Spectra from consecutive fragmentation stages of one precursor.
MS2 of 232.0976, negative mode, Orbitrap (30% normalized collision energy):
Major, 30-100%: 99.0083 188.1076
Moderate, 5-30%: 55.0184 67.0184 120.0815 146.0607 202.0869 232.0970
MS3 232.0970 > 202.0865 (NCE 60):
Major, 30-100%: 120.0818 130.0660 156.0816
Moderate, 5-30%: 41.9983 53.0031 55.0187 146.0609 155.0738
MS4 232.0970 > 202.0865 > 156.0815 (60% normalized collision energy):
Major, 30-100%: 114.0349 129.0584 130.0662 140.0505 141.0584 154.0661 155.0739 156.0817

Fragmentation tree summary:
C13H14NO3- -(CH2O)-> C12H12NO2- -(CH2O2)-> C11H10N-
1. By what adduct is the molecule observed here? [M-H]-
2. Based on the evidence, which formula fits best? C13H15NO3
3. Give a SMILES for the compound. Cc1cccc(N2CC(C(=O)O)CC2=O)c1C
